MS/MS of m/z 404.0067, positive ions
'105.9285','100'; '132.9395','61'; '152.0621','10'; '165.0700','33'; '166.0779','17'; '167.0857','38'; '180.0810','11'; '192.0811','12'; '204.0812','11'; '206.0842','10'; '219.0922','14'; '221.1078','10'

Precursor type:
[M+H]+
Chemical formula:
C17H14BrN3O2S
What's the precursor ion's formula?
C17H15BrN3O2S+
Peak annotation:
219.0922 C15H11N2+, 167.0857 C13H11+, 166.0779 C13H10+, 165.0700 C13H9+, 152.0621 C12H8+
How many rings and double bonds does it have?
12
Any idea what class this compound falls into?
Triazoles
Functional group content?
carboxylic acid; thioether; benzene ring; aryl bromide
What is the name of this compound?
Lesinurad
SMILES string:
O=C(O)CSc1nnc(Br)n1-c1ccc(C2CC2)c2ccccc12
MS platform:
Orbitrap ID-X
Energy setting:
NCE 60%
